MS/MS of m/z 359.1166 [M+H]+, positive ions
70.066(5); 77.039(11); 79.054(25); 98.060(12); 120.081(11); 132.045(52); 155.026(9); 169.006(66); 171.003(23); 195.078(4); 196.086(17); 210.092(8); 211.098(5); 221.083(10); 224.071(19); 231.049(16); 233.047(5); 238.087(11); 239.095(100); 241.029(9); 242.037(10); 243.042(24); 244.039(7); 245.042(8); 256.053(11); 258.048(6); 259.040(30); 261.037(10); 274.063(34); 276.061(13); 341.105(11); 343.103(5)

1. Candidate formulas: C10H12F6N8 (+1.1 ppm), C19H19ClN2O3 (+2.5 ppm), C11H24Cl2N6OS (-4.5 ppm), C22H15FN2O2 (-6.8 ppm), C11H20F2N4O5S (-8.2 ppm); 105 CHNOPSFCl formulas within 10 ppm
2. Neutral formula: C19H19ClN2O3
3. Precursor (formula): C19H20ClN2O3+
4. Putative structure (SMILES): COc1ccc(Cl)cc1C(=O)Nc1cccc(CN2CCCC2=O)c1
5. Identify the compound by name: 5-chloro-2-methoxy-N-{3-[(2-oxopyrrolidin-1-yl)methyl]phenyl}benzamide
6. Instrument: Bruker timsTOF Pro 2
7. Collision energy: 40 eV
8. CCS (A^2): 184.4
